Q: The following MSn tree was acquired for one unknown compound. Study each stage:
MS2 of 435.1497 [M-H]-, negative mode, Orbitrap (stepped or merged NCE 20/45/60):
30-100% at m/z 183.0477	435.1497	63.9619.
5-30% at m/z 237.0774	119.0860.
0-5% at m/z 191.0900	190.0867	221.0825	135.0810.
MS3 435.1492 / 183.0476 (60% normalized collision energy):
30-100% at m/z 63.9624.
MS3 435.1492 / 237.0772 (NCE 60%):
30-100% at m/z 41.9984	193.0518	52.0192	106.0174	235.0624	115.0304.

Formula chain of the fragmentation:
C23H23N4O3S-, minus C14H12N4O gives C9H11O2S-
C23H23N4O3S-, minus C10H14O2S gives C13H9N4O-
1. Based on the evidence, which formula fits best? C23H24N4O3S
2. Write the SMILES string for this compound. COc1ccc2nc(-c3ccc(C)c(NS(=O)(=O)c4cc(C)c(C)cc4C)c3)cn2n1
